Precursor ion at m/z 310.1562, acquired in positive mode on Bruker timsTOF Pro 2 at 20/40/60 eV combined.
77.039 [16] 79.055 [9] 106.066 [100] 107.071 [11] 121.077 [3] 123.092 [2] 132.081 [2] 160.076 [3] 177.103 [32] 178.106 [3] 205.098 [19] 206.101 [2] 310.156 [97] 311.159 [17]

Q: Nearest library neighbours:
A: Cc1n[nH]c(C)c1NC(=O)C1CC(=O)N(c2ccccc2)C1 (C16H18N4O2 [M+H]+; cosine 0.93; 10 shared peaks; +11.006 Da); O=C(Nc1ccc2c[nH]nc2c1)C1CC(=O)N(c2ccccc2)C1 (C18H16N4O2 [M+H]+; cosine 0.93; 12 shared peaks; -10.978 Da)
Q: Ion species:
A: [M+H]+
Q: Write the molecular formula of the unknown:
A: C18H19N3O2
Q: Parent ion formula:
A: C18H20N3O2+
Q: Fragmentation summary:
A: 205.098 C11H13N2O2+, 177.103 C10H13N2O+, 106.066 C7H8N+, 79.055 C6H7+, 77.039 C6H5+
Q: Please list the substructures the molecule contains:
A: amide, lactam, benzene ring, pyridine
Q: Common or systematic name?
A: N-[(6-methylpyridin-3-yl)methyl]-5-oxo-1-phenylpyrrolidine-3-carboxamide
Q: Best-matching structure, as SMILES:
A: Cc1ccc(CNC(=O)C2CC(=O)N(c3ccccc3)C2)cn1
